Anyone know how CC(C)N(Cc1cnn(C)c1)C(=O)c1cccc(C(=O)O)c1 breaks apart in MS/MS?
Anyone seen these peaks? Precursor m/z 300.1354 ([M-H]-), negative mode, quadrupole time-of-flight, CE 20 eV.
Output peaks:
300.1348 (100, C16H18N3O3-), 162.0923 (88, C10H12NO-), 150.1035 (9, C8H12N3-), 214.0987 (8, C12H12N3O-), 123.0922 (4, C7H11N2-), 185.0722 (4), 256.1451 (3, C15H18N3O-), 178.0993 (3, C9H12N3O-)
Ion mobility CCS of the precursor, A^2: 184.2
